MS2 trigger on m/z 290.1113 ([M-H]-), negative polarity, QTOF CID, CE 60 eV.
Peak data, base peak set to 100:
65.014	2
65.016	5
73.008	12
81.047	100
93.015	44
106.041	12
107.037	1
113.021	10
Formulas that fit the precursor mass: C15H15F2N3O (+0.9 ppm), C17H19ClFN (-1.5 ppm), C12H22ClN3OS (+4.7 ppm), C10H21F3NO3P (-8.7 ppm), C11H21ClF3NO2 (-9.3 ppm); 25 CHNOPSFCl formulas within 10 ppm. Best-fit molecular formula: C15H15F2N3O. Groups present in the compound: amide; benzene ring; pyrazole; aryl fluoride. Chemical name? N-[cyclopropyl(2,5-difluorophenyl)methyl]-5-methyl-1H-pyrazole-4-carboxamide. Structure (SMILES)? Cc1[nH]ncc1C(=O)NC(c1cc(F)ccc1F)C1CC1.
